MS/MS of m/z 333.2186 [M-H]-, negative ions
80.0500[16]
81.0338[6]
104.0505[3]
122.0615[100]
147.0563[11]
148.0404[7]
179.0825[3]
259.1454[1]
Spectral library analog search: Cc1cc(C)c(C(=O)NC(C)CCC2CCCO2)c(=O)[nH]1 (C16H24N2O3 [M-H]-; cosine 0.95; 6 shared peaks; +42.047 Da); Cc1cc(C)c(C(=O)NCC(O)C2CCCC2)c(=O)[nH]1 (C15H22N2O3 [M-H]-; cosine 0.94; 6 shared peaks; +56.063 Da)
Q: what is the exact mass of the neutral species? 334.2256
Elemental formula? C19H30N2O3
Can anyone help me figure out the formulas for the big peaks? 147.0563 C8H7N2O-; 122.0615 C7H8NO-; 80.0500 C5H6N-
Proposed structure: Cc1cc(C)c(C(=O)NCC2(O)CCC(C(C)(C)C)CC2)c(=O)[nH]1
Instrument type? Bruker timsTOF Pro 2
Which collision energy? 60 eV
CCS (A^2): 191.6
